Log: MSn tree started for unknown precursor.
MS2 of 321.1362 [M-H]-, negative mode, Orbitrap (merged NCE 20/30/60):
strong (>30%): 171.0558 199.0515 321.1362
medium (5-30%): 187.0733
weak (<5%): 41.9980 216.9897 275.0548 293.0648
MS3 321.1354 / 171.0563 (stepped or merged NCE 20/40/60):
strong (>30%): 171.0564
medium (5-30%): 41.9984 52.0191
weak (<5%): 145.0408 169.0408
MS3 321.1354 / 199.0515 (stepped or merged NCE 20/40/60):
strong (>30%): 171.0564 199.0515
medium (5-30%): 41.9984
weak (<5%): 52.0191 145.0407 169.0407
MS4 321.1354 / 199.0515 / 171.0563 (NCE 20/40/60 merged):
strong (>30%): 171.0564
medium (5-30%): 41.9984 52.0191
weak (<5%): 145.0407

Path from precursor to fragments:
C18H17N4O2-, minus C8H10N2O gives C10H7N2O-
C18H17N4O2-, minus C7H10N2 gives C11H7N2O2-, minus CO gives C10H7N2O-
{"formula": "C18H18N4O2", "smiles": "CN(Cc1ccccn1)C(=O)CCc1nc2ccccc2c(=O)[nH]1"}
